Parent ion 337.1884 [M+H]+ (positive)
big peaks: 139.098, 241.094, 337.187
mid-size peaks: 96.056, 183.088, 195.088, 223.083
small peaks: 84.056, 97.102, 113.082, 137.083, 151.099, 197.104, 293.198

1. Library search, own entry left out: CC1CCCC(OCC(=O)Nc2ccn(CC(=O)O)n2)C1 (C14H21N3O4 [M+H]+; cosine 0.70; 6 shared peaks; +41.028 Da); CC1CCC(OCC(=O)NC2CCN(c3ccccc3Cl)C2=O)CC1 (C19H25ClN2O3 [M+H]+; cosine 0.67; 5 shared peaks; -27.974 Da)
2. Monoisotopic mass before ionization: 336.1798
3. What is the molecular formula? C16H24N4O4
4. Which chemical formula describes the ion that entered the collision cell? C16H25N4O4+
5. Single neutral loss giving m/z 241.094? C7H12
6. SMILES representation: Cc1nnc2n1CC(C(=O)O)N(C(=O)COC1CCCCC1C)C2
7. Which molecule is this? 3-methyl-7-{2-[(2-methylcyclohexyl)oxy]acetyl}-5H,6H,7H,8H-[1,2,4]triazolo[4,3-a]pyrazine-6-carboxylic acid
8. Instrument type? Bruker timsTOF Pro 2
9. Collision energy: stepped 20/40/60 eV
10. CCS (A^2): 182.0
